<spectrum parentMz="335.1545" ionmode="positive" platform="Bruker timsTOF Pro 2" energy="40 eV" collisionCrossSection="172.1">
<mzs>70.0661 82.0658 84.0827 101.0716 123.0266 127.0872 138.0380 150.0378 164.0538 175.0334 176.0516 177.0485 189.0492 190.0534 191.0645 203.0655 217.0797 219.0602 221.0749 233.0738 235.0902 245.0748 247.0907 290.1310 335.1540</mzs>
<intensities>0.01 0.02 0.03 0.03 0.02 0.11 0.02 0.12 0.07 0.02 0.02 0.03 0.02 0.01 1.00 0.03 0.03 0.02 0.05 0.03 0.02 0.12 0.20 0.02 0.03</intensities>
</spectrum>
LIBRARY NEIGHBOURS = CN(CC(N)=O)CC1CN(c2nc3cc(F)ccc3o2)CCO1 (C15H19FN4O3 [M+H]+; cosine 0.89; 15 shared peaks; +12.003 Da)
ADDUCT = [M+H]+
CANDIDATE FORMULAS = C16H22N4O2S (+2.6 ppm), C12H22N4O7 (-4.9 ppm), C15H26O6S (+6.6 ppm); 55 CHNOPSFCl formulas within 10 ppm
FORMULA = C16H22N4O2S
FRAGMENTS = 247.0907 C13H15N2OS+; 245.0748 C13H13N2OS+; 191.0645 C10H11N2S+; 150.0378 C8H8NS+; 127.0872 C6H11N2O+
GROUPS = amide, tertiary amine, benzene ring, morpholine, thiazole
SMILES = Cc1cccc2sc(N3CCOC(CN(C)CC(N)=O)C3)nc12
